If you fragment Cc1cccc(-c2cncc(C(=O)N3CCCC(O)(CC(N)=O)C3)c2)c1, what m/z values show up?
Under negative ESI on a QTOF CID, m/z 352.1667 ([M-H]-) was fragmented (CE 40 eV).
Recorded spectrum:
96.0468 = 10 "C5H6NO-"
168.0820 = 58 "C12H10N-"
195.0944 = 6 "C13H11N2-"
250.0757 = 3 "C15H10N2O2-"
275.1185 = 8 "C18H15N2O-"
293.1295 = 100 "C18H17N2O2-"
294.1392 = 6 "C18H18N2O2-"
CCS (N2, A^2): 192.2
